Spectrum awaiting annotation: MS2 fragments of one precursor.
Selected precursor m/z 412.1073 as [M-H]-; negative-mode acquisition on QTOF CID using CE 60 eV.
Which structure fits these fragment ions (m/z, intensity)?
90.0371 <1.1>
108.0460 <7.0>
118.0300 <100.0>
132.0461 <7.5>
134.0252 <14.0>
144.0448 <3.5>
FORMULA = C21H20ClN3O4
SMILES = O=C1Nc2ccccc2OC1CC(=O)N1CCN(C(=O)c2cccc(Cl)c2)CC1
